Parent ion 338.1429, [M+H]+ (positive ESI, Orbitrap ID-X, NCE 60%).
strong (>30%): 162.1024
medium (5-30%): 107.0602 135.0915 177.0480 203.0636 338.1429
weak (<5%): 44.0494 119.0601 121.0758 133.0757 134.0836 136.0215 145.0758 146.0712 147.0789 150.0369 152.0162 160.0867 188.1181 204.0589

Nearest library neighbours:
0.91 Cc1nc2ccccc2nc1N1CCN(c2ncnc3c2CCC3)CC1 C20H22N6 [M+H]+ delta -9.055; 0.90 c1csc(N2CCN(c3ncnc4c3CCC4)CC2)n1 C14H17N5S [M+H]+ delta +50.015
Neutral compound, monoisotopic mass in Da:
337.1361
So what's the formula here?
C18H19N5S
What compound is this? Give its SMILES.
c1ccc2c(N3CCN(c4ncnc5c4CCC5)CC3)nsc2c1
